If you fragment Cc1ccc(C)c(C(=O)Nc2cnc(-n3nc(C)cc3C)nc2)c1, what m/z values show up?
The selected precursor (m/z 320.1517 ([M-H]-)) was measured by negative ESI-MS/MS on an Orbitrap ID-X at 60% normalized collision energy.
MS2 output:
[
41.998 [0.59] "CNO-"
65.998 [0.06]
95.061 [0.43] "C5H7N2-"
106.040 [0.09] "C5H4N3-"
120.056 [0.20]
132.043 [0.14]
147.067 [0.23]
148.051 [0.06]
160.087 [0.08]
173.046 [0.12]
173.070 [0.40] "C8H7N5-"
188.093 [1.00] "C9H10N5-"
189.078 [0.06]
]
